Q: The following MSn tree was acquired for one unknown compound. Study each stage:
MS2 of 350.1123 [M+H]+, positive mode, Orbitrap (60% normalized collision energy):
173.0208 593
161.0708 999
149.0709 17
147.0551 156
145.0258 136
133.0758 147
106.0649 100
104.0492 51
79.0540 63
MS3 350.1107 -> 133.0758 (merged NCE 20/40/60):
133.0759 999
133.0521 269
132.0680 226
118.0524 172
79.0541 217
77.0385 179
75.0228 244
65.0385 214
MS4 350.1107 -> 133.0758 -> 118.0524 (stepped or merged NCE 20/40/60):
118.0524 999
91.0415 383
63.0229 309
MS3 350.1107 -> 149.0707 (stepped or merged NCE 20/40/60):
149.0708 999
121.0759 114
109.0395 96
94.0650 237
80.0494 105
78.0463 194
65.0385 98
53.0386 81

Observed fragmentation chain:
C17H15F3N3O2+ -(C9H6F3NO2)-> C8H9N2+ -(CH3)-> C7H6N2+
C17H15F3N3O2+ -(C9H6F3NO)-> C8H9N2O+
FORMULA: C17H14F3N3O2
SMILES: Cn1nccc1-c1ccc(CNC(=O)c2ccccc2C(F)(F)F)o1
